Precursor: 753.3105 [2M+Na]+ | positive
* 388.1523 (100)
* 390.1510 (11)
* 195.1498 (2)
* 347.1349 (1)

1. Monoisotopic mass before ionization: 365.1619
2. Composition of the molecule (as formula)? C17H24ClN5O2
3. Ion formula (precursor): C34H48Cl2N10NaO4+
4. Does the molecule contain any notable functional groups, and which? amide, alcohol, pyrazole, aryl chloride
5. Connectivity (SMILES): c1cc(CC(=O)NC2CC(Cn3cc(Cl)cn3)CC2O)nn1C(C)C
6. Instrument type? Bruker timsTOF Pro 2
7. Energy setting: 60 eV
8. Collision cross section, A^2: 277.1
